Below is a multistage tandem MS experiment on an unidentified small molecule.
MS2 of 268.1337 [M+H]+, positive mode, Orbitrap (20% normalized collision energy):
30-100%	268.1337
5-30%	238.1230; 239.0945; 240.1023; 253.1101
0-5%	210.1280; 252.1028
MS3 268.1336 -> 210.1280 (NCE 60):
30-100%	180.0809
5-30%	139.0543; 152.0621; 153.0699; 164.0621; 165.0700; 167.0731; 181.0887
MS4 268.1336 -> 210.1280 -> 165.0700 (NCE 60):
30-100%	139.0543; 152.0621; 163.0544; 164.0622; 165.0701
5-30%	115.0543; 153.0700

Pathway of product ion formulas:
C17H18NO2+ -(C2H2O2)-> C15H16N+ -(C2H7N)-> C13H9+
FORMULA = C17H17NO2
NAME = HLY78
SMILES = CCc1cccc2c1N(C)Cc1cc3c(cc1-2)OCO3
